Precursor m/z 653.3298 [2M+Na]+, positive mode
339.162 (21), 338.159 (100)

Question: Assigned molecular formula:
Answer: C16H21N5O2
Question: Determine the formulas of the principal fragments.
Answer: 338.159 C16H21N5NaO2+
Question: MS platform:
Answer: Bruker timsTOF Pro 2
Question: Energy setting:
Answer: 20 eV
Question: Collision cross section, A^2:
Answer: 250.7
